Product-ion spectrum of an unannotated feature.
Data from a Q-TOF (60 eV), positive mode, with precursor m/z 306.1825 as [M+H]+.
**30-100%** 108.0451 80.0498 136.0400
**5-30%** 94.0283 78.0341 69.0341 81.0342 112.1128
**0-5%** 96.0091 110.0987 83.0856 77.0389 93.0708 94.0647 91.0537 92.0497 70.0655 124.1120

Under [M+H]+, neutral M equals 306.1825 - 1.0073 = 305.1752 Da.
Formula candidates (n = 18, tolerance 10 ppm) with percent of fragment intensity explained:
C9H23N9OS +2.0 ppm, 98%
C16H23N3O3 +4.2 ppm, 99%
C10H24N7O2P +7.6 ppm, 81%
C11H21F2N7O -7.7 ppm, 98%
C13H25ClFN5 -9.9 ppm, 84%
The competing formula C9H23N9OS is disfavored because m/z 96.0091, explained by C16H23N3O3 as C4H2NO2+, is not a subformula ion of it.
Fragment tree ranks C16H23N3O3 first (+4.2 ppm, RDBE 7).
Can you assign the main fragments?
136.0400 C7H6NO2+, loss of C9H18N2O
112.1128 C7H14N+, loss of C9H10N2O3
108.0451 C6H6NO+, loss of C10H18N2O2
96.0091 C4H2NO2+, loss of C12H22N2O
94.0283 C5H4NO+, loss of C11H20N2O2
81.0342 C5H5O+, loss of C11H19N3O2
80.0498 C5H6N+, loss of C11H18N2O3
78.0341 C5H4N+, loss of C11H20N2O3
69.0341 C4H5O+, loss of C12H19N3O2
We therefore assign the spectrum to C1CC1c1ocnc1C(=O)N1CCC(C(C)NC(C)=O)CC1, a compound of formula C16H23N3O3.
Because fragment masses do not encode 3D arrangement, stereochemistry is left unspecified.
